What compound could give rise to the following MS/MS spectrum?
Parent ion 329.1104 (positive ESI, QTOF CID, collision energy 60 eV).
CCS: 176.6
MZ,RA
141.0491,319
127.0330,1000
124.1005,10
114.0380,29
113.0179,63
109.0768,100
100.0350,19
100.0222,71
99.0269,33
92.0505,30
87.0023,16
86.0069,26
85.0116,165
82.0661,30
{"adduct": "[M+H]+", "neutral_mass": "328.1028", "precursor_ion": "C13H21N4O2S2+", "fragments": "141.0491 C6H9N2S+; 127.0330 C5H7N2S+; 113.0179 C4H5N2S+; 109.0768 C6H9N2+; 100.0222 C4H6NS+; 92.0505 C6H6N+", "formula": "C13H20N4O2S2", "rdbe": "6", "groups": "aniline nitrogen; sulfonamide; imidazole; thiazole", "smiles": "CCc1nc(NS(=O)(=O)c2cn(CC(C)C)cn2)sc1C", "name": "N-(4-ethyl-5-methyl-1,3-thiazol-2-yl)-1-(2-methylpropyl)-1H-imidazole-4-sulfonamide"}
